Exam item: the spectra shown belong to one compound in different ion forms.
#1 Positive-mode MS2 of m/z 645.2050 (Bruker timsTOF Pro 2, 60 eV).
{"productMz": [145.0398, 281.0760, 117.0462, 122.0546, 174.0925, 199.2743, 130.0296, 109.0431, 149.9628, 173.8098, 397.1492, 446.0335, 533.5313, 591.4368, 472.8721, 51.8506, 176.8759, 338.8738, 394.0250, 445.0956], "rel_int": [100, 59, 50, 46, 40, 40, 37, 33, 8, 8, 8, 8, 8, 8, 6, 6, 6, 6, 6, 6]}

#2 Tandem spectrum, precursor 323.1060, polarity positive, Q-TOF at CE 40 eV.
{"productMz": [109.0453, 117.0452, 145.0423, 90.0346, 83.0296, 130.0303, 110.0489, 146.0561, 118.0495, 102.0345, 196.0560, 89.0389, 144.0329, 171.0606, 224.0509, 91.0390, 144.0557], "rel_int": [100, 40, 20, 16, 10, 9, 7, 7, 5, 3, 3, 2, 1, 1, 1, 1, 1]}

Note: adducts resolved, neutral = 322.0989 from 645.2050 as [2M+H]+, 322.0987 from 323.1060 as [M+H]+.
Molecular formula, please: C16H11FN6O
Fragment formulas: from the [M+H]+ precursor, 130.0303 C8H4NO+; 117.0452 C7H5N2+; 109.0453 C7H6F+
Q: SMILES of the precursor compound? Fc1ccc(Cc2noc(-c3cccc(-n4cnnn4)c3)n2)cc1
Compound: 1-(3-{3-[(4-fluorophenyl)methyl]-1,2,4-oxadiazol-5-yl}phenyl)-1H-1,2,3,4-tetrazole
